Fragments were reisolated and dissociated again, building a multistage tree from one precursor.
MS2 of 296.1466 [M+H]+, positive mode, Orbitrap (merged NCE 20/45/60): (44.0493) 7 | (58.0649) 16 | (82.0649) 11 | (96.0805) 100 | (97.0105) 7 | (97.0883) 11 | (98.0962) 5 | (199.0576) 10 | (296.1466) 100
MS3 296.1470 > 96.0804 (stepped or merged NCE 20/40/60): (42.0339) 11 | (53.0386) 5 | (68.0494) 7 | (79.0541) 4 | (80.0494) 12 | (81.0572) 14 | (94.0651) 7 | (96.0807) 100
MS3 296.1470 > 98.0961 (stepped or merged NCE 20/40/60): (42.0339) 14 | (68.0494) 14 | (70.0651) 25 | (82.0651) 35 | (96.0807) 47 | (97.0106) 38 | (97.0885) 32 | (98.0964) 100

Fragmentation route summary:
C19H22NS+ -(C13H12S)-> C6H10N+
C19H22NS+ -(C13H10S)-> C6H12N+
What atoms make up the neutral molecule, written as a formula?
C19H21NS
Give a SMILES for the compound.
CN1CCC(=C2c3ccccc3CCc3sccc32)CC1
Name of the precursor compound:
Pizotifen
